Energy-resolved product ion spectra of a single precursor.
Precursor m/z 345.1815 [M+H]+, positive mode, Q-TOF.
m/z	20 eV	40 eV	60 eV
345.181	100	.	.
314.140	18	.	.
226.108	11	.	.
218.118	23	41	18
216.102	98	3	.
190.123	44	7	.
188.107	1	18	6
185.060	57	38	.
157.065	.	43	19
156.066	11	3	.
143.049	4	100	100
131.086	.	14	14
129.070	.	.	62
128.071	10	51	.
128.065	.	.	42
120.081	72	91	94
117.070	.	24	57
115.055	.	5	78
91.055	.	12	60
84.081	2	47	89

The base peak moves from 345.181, C19H25N2O4+, at the lowest energy to 143.049, C10H7O+, at the highest.
Fragments	314.140 C18H20NO4+; 226.108 C11H16NO4+; 218.118 C13H16NO2+; 216.102 C13H14NO2+; 190.123 C12H16NO+; 188.107 C12H14NO+; 185.060 C12H9O2+; 157.065 C11H9O+
Formula	C19H24N2O4
Smiles	O=C(C1CCC(=O)N(C)C1c1ccccc1)N1CCCC(C(=O)O)C1
